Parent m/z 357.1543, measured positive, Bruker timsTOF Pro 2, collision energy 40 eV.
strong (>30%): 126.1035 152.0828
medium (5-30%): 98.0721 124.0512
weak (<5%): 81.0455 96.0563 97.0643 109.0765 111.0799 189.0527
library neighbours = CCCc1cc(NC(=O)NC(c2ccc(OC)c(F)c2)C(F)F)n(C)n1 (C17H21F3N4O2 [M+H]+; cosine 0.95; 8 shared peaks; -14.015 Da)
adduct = [M+H]+
formula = C16H19F3N4O2
precursor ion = C16H20F3N4O2+
smiles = CCc1cc(NC(=O)NC(c2ccc(OC)c(F)c2)C(F)F)n(C)n1
